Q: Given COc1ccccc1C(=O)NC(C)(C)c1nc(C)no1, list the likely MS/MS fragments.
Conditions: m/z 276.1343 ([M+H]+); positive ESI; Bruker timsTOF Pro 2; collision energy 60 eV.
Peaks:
135.0447 28 C8H7O2+
120.0201 6
105.0335 7 C7H5O+
95.0756 3
92.0257 69
77.0385 100 C6H5+
Ion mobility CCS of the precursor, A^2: 160.5
